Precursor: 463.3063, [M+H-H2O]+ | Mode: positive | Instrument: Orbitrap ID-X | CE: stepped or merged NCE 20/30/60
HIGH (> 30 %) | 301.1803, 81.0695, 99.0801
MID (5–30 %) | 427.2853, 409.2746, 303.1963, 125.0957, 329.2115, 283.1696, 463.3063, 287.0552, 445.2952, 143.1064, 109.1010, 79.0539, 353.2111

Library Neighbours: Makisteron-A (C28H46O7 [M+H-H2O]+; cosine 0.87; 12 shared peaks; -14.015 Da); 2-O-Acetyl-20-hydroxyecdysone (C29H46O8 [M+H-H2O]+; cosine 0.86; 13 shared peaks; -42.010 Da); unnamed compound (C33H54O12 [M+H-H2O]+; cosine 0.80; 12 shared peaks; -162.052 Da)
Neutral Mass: 480.3087
Candidate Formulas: C23H40F4N4O2 (+1.8 ppm), C27H44O7 (+1.8 ppm), C23H43F3N4OS (-2.9 ppm), C21H45N4O6P (+4.0 ppm); 40 CHNOPSFCl formulas within 5 ppm
Formula: C27H44O7
Fragments: 427.2853 C27H39O4+; 409.2746 C27H37O3+; 301.1803 C19H25O3+; 99.0801 C6H11O+; 81.0695 C6H9+
Np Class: Terpenoids > Steroids > Ecdysteroids
Smiles: CC(C)(O)CCC(O)C(C)(O)C1CCC2(O)C3=CC(=O)C4CC(O)C(O)CC4(C)C3CCC12C
Name: 20-HYDROXYECDYSONE
